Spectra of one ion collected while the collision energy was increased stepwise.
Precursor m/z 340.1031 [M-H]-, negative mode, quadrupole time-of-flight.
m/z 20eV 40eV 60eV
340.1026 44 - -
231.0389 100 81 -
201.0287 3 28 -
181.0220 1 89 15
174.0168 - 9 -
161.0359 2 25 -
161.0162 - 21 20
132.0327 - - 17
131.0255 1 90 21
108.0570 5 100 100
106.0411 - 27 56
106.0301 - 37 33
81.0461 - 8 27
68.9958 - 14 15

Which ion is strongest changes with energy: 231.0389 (C9H6F3N2O2-) at the low end, 108.0570 (C5H6N3-) at the high end.
Interpreted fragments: 231.0389 C9H6F3N2O2-; 201.0287 C8H4F3N2O-; 181.0220 C8H3F2N2O-; 161.0359 C8H5N2O2-; 131.0255 C7H3N2O-; 108.0570 C5H6N3-; 106.0411 C5H4N3-; 106.0301 C6H4NO-. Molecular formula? C14H14F3N5O2. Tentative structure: O=C(Cn1nc(C(F)(F)F)c2c1CCOC2)N1CCn2nccc21.
